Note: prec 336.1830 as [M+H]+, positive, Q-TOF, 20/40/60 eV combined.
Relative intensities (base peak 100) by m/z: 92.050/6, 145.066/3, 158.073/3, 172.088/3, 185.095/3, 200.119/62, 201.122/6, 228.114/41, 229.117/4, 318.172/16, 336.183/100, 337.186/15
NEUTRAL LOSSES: H2O (water) to 318.172
FORMULA: C19H21N5O
SMILES: Cc1cc(C(=O)NCc2ccncc2)c2nc3n(c2n1)CCCCC3
